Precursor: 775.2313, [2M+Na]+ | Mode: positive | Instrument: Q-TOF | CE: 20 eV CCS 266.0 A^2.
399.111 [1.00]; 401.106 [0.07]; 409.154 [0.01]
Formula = C17H20N4O4S
